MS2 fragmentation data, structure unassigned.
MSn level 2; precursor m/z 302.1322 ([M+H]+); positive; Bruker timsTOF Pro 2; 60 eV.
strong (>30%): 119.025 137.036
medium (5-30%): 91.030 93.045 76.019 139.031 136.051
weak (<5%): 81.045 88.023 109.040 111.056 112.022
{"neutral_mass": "301.1238", "precursor_ion": "C13H18F2N3O3+", "formula": "C13H17F2N3O3", "rdbe": "6", "groups": "urea, pyridine", "smiles": "CC1(C)OCCC1NC(=O)Nc1ccc(OC(F)F)nc1"}
